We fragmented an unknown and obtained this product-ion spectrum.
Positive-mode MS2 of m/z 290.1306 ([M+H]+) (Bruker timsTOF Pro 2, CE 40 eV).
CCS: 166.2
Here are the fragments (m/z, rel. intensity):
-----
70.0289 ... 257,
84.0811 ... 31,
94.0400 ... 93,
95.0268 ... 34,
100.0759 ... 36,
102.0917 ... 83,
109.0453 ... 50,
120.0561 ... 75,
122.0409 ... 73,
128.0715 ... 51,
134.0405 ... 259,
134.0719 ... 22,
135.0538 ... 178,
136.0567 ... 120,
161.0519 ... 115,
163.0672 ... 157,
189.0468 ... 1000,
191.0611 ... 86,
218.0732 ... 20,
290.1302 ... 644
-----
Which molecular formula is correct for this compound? C15H16FN3O2. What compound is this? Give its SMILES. CC1CN(C(=O)c2cncn2-c2ccc(F)cc2)CCO1.
